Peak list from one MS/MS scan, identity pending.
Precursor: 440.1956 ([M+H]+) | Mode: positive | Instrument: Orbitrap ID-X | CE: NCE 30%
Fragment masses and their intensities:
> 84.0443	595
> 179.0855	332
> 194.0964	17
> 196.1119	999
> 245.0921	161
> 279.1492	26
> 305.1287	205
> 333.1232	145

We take [M+H]+, so the intact neutral weighs 440.1956 - 1.0073 = 439.1883 Da.
Only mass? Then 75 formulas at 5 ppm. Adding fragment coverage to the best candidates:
C22H26ClN7O -0.9 ppm, 94%
C17H23F2N9O3 -2.0 ppm, 100%
C27H25N3O3 -2.9 ppm, 100%
Fragment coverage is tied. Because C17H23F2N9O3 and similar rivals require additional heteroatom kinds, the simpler C27H25N3O3 is chosen (-2.9 ppm; RDBE 17).
Can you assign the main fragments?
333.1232 C20H17N2O3+, loss of C7H9N
305.1287 C19H17N2O2+, loss of C8H9NO
245.0921 C13H13N2O3+, loss of C14H13N
196.1119 C14H14N+, loss of C13H12N2O3
179.0855 C14H11+, loss of C13H15N3O3
84.0443 C4H6NO+, loss of C23H20N2O2
Rough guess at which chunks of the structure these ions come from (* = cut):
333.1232 *C(=O)NC(CCC(=O)N1Cc2ccccc2-c2ccccc2C1)C(*)=O
245.0921 *C(=O)CCC1NC(=O)N(c2cccc(C)c2)C1=O
196.1119 *N1Cc2ccccc2-c2ccccc2C1
179.0855 *Cc1ccccc1-c1ccccc1C*
Hence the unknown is Cc1cccc(N2C(=O)NC(CCC(=O)N3Cc4ccccc4-c4ccccc4C3)C2=O)c1, corresponding to C27H25N3O3.
